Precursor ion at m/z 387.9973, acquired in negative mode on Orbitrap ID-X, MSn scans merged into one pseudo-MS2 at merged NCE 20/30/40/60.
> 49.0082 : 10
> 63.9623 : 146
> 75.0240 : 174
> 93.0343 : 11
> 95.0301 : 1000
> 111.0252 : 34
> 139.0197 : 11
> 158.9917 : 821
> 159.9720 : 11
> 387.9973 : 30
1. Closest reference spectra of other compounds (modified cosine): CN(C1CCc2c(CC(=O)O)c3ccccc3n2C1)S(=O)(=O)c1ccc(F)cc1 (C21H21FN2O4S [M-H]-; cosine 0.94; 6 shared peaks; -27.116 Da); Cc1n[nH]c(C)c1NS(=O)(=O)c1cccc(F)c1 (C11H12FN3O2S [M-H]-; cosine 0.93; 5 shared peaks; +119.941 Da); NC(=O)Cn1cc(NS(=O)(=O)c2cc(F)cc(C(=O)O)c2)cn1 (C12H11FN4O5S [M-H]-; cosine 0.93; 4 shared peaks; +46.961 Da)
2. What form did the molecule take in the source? [M-H]-
3. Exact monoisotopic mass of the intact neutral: 389.0055
4. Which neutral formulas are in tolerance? C16H8ClN3O7 (-1.3 ppm), C9H13ClF4NO7P (-2.2 ppm), C16H14Cl2FNO3S (-2.5 ppm), C10H8F4N3O7P (+2.5 ppm), C13H8ClF3N5O2P (-2.7 ppm); 98 CHNOPSFCl formulas within 5 ppm
5. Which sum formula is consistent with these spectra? C16H14Cl2FNO3S
6. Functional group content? amide; sulfone; benzene ring; aryl fluoride; aryl chloride
7. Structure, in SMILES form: c1cc(S(=O)(=O)CCCC(=O)Nc2cccc(Cl)c2Cl)ccc1F
